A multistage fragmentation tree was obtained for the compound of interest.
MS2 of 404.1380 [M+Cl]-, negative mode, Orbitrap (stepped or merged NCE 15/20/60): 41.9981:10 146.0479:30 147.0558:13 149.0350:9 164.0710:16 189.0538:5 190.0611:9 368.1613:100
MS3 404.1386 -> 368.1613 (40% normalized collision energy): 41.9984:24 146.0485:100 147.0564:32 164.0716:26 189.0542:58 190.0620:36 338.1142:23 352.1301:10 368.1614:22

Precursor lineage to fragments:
C20H23ClN3O4- -(ClH)-> C20H22N3O4-
Anyone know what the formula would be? C20H23N3O4. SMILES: COc1cc(C)c(C(C)NC(=O)c2ccc3[nH]c(=O)n(C)c3c2)cc1OC. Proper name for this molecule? N-[1-(4,5-dimethoxy-2-methylphenyl)ethyl]-3-methyl-2-oxo-2,3-dihydro-1H-1,3-benzodiazole-5-carboxamide.
